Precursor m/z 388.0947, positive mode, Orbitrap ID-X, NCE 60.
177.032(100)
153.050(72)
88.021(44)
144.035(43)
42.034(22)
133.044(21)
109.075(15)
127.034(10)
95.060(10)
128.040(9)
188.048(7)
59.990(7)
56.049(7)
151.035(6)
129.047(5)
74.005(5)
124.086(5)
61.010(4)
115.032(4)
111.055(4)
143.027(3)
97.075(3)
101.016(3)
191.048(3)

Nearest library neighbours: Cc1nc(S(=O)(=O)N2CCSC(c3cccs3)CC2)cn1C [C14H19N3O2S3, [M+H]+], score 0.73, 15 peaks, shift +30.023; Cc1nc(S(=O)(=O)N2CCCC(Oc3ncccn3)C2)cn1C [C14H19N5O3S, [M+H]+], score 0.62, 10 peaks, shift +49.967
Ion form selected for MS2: [M+H]+
Possible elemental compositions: C11H20ClF2N7S2 (-1.0 ppm), C22H17N3S2 (+2.7 ppm), C16H19F2N3O2S2 (-3.2 ppm); 83 CHNOPSFCl formulas within 5 ppm
Candidate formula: C16H19F2N3O2S2
Canonical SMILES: Cc1nc(S(=O)(=O)N2CCSC(c3cc(F)ccc3F)CC2)cn1C
